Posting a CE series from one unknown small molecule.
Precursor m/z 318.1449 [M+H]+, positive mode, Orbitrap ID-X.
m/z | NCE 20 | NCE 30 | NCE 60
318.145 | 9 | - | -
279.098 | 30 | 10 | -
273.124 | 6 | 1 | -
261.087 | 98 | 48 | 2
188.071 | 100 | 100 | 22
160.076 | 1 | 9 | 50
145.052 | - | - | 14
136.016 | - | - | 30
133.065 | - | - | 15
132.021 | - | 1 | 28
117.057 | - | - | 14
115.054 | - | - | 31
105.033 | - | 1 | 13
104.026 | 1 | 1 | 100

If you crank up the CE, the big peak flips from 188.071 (C11H10NO2+) to 104.026 (C7H4O+).
1. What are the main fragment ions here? 261.087 C13H13N2O4+; 188.071 C11H10NO2+; 160.076 C10H10NO+; 145.052 C9H7NO+; 132.021 C8H4O2+; 117.057 C8H7N+; 105.033 C7H5O+; 104.026 C7H4O+
2. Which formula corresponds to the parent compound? C16H19N3O4
3. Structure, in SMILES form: NC(=O)C1CN(C(=O)c2ccc(C(=O)NC3CC3)cc2)CCO1
